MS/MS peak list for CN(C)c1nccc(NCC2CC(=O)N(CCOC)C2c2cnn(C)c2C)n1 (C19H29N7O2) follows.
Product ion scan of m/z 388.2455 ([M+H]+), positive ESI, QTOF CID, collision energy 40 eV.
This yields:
below 5%: 218.1272, 217.1090, 206.1293, 190.1232, 175.0887, 147.0922, 139.0980, 109.0762 | 5-30%: 238.1557, 189.1139, 163.0873, 154.0869, 142.0869, 135.0923, 122.0717 | above 30% of base peak: 151.0985
CCS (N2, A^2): 196.8
